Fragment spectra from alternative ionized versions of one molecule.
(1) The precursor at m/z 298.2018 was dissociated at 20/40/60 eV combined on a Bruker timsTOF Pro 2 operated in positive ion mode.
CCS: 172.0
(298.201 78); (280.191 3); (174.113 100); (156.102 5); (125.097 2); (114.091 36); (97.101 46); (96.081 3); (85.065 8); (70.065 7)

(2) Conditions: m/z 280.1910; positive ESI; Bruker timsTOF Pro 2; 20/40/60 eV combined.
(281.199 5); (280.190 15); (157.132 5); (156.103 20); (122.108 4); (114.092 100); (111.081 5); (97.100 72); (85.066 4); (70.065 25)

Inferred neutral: 297.1945 from 298.2018 as [M+H]+, 297.1943 from 280.1910 as [M+H-H2O]+
Give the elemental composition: C16H27NO4
MS2 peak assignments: from the [M+H]+ precursor, 174.113 C8H16NO3+, 114.091 C6H12NO+, 97.101 C7H13+, 85.065 C5H9O+, 70.065 C4H8N+
Propose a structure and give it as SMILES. CC1CCCC(C(=O)N(CCC(=O)O)CC2CCCO2)C1
Putative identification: 3-[1-(3-methylcyclohexyl)-N-[(oxolan-2-yl)methyl]formamido]propanoic acid
